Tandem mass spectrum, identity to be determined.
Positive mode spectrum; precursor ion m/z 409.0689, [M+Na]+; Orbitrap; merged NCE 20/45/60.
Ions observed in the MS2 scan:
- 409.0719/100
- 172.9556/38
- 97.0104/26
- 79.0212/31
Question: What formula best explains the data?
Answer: C17H20Cl2N2O4
Question: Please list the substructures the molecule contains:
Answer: ester, amide, methoxy, benzene ring, pyrrolidine, aryl chloride
Question: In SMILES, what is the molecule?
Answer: COC(=O)C(C)CNC(=O)C1CCCN1C(=O)c1cc(Cl)cc(Cl)c1
